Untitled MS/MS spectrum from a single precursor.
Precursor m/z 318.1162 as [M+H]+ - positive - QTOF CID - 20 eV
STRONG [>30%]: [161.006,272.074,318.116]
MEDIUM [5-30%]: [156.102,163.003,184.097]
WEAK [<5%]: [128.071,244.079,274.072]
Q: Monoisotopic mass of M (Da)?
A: 317.1086
Q: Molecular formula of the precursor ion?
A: C17H20NO3S+
Q: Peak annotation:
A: 272.074 C15H14NO2S+, 184.097 C9H14NO3+, 161.006 C9H5OS+
Q: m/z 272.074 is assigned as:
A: C15H14NO2S+
Q: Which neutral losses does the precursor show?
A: C2H6O (ethanol) to 272.074
Q: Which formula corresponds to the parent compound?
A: C17H19NO3S
Q: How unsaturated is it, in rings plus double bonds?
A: 9
Q: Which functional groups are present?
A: ester; amide; benzene ring; piperidine; thiophene
Q: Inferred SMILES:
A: c12ccccc1sc(C(=O)N1CCCC(C(=O)OCC)C1)c2
